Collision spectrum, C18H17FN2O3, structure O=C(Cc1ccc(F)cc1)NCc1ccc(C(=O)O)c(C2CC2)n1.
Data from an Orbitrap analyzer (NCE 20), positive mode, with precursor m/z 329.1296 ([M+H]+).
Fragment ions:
strong (>30%): 329.129 [C18H18FN2O3+] 193.097 [C10H13N2O2+]
medium (5-30%): 311.119 [C18H16FN2O2+] 194.081
weak (<5%): 109.045 [C7H6F+]
